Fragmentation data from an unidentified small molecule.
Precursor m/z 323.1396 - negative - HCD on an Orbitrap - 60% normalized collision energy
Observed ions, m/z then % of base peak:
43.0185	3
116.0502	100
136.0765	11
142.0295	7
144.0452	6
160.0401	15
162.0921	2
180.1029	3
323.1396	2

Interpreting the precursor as [M-H]- gives M = 323.1396 + 1.0073, i.e. 324.1469 Da.
The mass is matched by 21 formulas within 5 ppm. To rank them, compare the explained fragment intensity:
C13H21N6O2P +1.6 ppm, 100%
C19H20N2O3 -1.6 ppm, 100%
C12H17FN8O2 +3.2 ppm, 100%
Result: C19H20N2O3 (-1.6 ppm, RDBE 11). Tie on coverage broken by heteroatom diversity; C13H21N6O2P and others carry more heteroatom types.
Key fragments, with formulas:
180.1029 C10H14NO2-, loss of C9H5NO
160.0401 C9H6NO2-, loss of C10H13NO
144.0452 C9H6NO-, loss of C10H13NO2
142.0295 C9H4NO-, loss of C10H15NO2
136.0765 C8H10NO-, loss of C11H9NO2
116.0502 C8H6N-, loss of C11H13NO3
Annotated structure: dolasetron (C19H20N2O3), O=C(OC1CC2CC3CC(C1)N2CC3=O)c1c[nH]c2ccccc12
Which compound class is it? Organoheterocyclic compounds > Indoles and derivatives > Indolecarboxylic acids and derivatives
